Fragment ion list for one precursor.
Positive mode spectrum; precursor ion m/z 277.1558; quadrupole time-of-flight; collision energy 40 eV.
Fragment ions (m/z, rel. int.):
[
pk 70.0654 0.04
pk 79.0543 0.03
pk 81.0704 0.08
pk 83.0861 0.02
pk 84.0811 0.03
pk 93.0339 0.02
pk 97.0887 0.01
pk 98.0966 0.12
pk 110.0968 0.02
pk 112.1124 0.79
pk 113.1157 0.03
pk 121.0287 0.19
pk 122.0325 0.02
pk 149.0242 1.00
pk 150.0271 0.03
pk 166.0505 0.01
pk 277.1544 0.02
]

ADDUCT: [M+H]+
PRECURSOR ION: C15H21N2O3+
FRAGMENTS: 149.0242 C8H5O3+, 121.0287 C7H5O2+, 112.1124 C7H14N+, 98.0966 C6H12N+, 84.0811 C5H10N+, 81.0704 C6H9+, 79.0543 C6H7+, 70.0654 C4H8N+
FORMULA: C15H20N2O3
SMILES: CC1CCC(CNC(=O)c2ccc(C(=O)O)cc2)N1C
